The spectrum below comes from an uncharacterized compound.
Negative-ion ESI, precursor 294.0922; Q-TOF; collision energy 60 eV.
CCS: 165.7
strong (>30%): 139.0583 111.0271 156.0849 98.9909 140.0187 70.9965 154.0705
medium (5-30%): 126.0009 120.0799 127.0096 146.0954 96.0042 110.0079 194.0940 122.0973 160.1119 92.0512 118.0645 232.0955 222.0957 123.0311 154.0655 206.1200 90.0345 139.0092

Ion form [M-H]-; neutral M computed as 294.0922 + 1.0073 = 295.0995.
We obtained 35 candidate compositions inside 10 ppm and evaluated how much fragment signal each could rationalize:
C13H17N3O3S +1.4 ppm, 100%
C10H18FN3O4S -2.5 ppm, 99%
C11H22NO4PS -4.2 ppm, 99%
Fragment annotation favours C13H17N3O3S, with a +1.4 ppm error and RDBE of 7.
So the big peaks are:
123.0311 C6H5NO2-, loss of C7H11N2OS
122.0973 C8H12N-, loss of C5H4N2O3S
118.0645 C8H8N-, loss of C5H8N2O3S
92.0512 C6H6N-, loss of C7H10N2O3S
Fragment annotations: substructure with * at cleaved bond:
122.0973 *C1CC2CCCCC2N1*
It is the C13H17N3O3S compound drawn as Cc1nnsc1C(=O)N1C(C(=O)O)CC2CCCCC21.
